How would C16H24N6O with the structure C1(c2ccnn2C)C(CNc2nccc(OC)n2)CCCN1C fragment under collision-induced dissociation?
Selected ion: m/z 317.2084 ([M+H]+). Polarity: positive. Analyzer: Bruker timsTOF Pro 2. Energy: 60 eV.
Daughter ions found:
strong (>30%): 95.0604 [C5H7N2+] 109.0398 [C5H5N2O+] 110.0965 [C7H12N+] 138.0664 [C6H8N3O+]
medium (5-30%): 69.0447 [C3H5N2+] 82.0288 94.0654 [C6H8N+] 149.1072 [C9H13N2+]
Ion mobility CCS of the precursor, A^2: 172.5
